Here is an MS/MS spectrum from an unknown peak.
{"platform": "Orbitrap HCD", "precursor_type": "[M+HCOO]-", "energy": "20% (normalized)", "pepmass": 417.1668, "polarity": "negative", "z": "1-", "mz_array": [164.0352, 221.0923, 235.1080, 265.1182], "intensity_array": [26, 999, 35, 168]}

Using [M+HCOO]-, the arithmetic 417.1668 - 44.9982 gives 372.1686 Da for M.
Tolerance 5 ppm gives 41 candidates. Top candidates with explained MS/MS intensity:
C20H24N2O5 +0.2 ppm, 100%
C11H26F2N8S2 -1.1 ppm, 100%
C13H24N8O3S -1.6 ppm, 100%
C21H20N6O -3.4 ppm, 100%
Fragment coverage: C20H24N2O5 equals C21H20N6O. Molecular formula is C20H24N2O5 (+0.2 ppm, RDBE 10).
With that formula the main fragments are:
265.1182 C13H17N2O4-, loss of C8H8O3
235.1080 C12H15N2O3-, loss of C9H10O4
221.0923 C11H13N2O3-, loss of C10H12O4
Explained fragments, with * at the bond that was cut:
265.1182 *c1cc(=O)c(C(=O)O)cn1CCNC(=O)CC(C)C
What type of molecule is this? Organoheterocyclic compounds > Pyridines and derivatives > Pyridinecarboxylic acids and derivatives
Verdict: CC(C)CC(=O)NCCn1cc(C(=O)O)c(=O)cc1C(O)c1ccccc1 (formula C20H24N2O5).
